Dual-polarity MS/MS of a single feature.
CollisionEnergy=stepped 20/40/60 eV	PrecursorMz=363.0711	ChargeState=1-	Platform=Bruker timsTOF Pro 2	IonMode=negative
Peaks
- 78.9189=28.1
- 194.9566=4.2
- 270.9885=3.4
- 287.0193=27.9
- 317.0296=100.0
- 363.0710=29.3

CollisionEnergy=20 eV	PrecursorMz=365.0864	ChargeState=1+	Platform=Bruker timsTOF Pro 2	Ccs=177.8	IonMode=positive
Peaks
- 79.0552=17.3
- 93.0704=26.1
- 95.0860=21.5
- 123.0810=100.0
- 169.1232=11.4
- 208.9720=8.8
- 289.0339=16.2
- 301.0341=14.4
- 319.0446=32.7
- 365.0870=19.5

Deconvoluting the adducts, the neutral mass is 364.0784 from 363.0711 as [M-H]-, 364.0791 from 365.0864 as [M+H]+.
Formula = C17H21BrN2O2
Fragments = from the [M+H]+ precursor, 319.0446 C15H16BrN2O+; 123.0810 C8H11O+; 95.0860 C7H11+; 93.0704 C7H9+; 79.0552 C6H7+
Name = 5-bromo-2-({3-ethoxy-7-oxaspiro[3.5]nonan-1-yl}amino)benzonitrile
Smiles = CCOC1CC(Nc2ccc(Br)cc2C#N)C12CCOCC2
